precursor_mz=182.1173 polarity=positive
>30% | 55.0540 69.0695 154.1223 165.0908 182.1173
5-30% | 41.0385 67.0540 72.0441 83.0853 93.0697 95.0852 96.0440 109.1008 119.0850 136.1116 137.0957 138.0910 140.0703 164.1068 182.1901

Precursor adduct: [M+H-H2O]+. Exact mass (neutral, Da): 199.1208. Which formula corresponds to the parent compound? C10H17NO3. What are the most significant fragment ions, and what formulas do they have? 165.0908 C10H13O2+, 154.1223 C9H16NO+, 69.0695 C5H9+, 55.0540 C4H7+, 41.0385 C3H5+. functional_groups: carboxylic acid, lactam. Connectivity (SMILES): CC(C)CC1CC(C(=O)O)CC(=O)N1. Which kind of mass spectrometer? Orbitrap ID-X. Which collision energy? stepped or merged NCE 20/30/60.
